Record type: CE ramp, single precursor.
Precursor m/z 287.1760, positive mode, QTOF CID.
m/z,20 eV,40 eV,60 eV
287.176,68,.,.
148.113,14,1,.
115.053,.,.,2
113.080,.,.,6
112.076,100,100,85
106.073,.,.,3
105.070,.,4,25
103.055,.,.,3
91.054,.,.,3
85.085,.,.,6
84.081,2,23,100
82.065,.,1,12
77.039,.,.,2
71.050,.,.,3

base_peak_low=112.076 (C6H10NO+); base_peak_high=84.081 (C5H10N+)
Adduct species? [M+H]+
MS2 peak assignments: 148.113 C10H14N+, 112.076 C6H10NO+, 105.070 C8H9+, 84.081 C5H10N+, 82.065 C5H8N+
Identify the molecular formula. C17H22N2O2
Give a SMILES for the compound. CN1C(=O)CCCC1C(=O)N1CCCc2ccccc2C1
Molecule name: 1-methyl-6-(2,3,4,5-tetrahydro-1H-2-benzazepine-2-carbonyl)piperidin-2-one
